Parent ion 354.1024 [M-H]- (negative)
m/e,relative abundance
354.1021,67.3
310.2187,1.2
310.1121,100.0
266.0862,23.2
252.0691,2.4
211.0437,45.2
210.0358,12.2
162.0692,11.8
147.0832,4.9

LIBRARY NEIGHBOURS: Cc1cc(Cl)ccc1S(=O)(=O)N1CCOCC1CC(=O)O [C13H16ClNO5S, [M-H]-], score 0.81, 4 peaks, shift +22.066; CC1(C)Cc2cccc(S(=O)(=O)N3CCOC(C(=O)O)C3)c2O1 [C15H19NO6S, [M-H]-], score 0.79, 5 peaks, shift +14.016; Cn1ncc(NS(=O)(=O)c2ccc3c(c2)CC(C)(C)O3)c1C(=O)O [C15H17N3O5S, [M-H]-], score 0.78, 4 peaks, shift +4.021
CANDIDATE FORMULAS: C16H21NO6S (+2.0 ppm), C13H20ClF2N3O4 (-3.8 ppm), C13H17N5O7 (-8.8 ppm); 83 CHNOPSFCl formulas within 10 ppm
FORMULA: C16H21NO6S
PRECURSOR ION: C16H20NO6S-
FRAGMENTS: 310.1121 C15H20NO4S-, 266.0862 C13H16NO3S-, 211.0437 C10H11O3S-, 147.0832 C10H11O-
NEUTRAL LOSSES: CO2 (carbon dioxide) to 310.1121
SMILES: CC1OCCN(S(=O)(=O)c2cccc3c2OC(C)(C)C3)C1C(=O)O
INSTRUMENT: Bruker timsTOF Pro 2
COLLISION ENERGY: 20 eV
CCS: 177.2
